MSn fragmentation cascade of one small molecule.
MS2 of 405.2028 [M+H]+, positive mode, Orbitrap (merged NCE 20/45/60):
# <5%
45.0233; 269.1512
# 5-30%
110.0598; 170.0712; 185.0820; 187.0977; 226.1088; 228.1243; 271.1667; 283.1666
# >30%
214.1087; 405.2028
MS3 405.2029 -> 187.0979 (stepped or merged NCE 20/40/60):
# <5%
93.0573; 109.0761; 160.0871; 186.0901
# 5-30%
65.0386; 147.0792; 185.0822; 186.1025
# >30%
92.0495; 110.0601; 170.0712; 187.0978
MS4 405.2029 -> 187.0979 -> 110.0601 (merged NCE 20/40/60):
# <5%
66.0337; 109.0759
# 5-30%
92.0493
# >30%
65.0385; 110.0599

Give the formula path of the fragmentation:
C22H25N6O2+ -(C12H14N2O2)-> C10H11N4+
FORMULA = C22H24N6O2
SMILES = O=C(COc1ccccc1)N1CCN(c2ccc(Nc3cc(C)ccn3)nn2)CC1
